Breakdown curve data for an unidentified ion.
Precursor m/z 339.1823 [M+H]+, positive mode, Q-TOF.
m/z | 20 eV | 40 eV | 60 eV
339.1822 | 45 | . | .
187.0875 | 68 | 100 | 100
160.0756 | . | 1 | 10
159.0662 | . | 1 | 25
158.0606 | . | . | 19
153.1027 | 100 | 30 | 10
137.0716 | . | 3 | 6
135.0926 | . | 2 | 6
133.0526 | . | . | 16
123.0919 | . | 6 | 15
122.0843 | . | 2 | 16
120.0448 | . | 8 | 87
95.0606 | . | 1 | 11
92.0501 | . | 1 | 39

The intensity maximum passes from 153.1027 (C8H13N2O+) at low energy to 187.0875 (C11H11N2O+) at high energy.
Molecular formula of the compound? C19H22N4O2. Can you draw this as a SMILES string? Cn1nccc1C1OCCC1CNc1ccc2oc(C3CC3)nc2c1.
